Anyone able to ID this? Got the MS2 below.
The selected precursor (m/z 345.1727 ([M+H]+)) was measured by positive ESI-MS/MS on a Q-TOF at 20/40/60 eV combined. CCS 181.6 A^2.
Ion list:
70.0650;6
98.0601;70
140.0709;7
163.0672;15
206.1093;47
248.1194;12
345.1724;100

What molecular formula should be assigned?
C18H21FN4O2
Structure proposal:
N#Cc1ccc(N2CCN(C(=O)CC3CCCC(=O)N3)CC2)c(F)c1
